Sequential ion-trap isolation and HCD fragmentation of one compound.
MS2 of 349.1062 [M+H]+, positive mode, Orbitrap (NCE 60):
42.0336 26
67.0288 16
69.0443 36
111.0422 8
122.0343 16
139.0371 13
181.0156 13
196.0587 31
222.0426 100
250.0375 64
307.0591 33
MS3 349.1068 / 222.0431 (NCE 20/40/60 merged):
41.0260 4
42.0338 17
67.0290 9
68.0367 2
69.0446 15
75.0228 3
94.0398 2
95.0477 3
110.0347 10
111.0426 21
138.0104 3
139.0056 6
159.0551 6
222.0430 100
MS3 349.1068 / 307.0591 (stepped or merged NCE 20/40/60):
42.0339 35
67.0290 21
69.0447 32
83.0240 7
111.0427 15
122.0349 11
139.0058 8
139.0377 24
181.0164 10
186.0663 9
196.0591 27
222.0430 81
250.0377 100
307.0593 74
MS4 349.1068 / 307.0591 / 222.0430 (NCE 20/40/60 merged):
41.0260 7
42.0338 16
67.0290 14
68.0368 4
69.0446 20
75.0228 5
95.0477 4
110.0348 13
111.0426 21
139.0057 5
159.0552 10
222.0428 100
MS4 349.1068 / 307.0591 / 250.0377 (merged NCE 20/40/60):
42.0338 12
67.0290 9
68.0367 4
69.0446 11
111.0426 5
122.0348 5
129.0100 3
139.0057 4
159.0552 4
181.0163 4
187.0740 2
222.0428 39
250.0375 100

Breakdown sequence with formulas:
C16H18ClN4O3+, minus C3H6 gives C13H12ClN4O3+
- Provide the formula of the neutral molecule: C16H17ClN4O3
- Structural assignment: CC(C)n1c(Oc2ccccc2Cl)nc2c1c(=O)n(C)c(=O)n2C
